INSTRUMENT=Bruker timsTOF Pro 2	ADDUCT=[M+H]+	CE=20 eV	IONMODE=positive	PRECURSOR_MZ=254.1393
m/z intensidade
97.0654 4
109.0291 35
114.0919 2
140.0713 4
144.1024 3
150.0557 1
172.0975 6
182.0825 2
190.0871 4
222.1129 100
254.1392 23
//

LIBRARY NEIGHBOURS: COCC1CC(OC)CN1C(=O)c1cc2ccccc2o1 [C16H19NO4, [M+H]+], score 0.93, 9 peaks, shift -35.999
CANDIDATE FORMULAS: C10H20FNO5 (-2.1 ppm), C13H19NO4 (+2.4 ppm), C11H21F2NOS (+3.3 ppm); 9 CHNOPSFCl formulas within 10 ppm
FORMULA: C13H19NO4
FRAGMENTS: 222.1129 C12H16NO3+; 190.0871 C11H12NO2+; 172.0975 C8H14NO3+; 144.1024 C7H14NO2+; 140.0713 C7H10NO2+; 109.0291 C6H5O2+; 97.0654 C6H9O+
SMILES: COCC1CC(OC)CN1C(=O)c1occc1C
